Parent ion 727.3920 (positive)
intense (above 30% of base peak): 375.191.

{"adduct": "[2M+Na]+", "formula": "C19H24N6O", "fragments": "375.191 C19H24N6NaO+", "instrument": "Bruker timsTOF Pro 2", "collision_energy": "60 eV", "ccs": "281.8"}
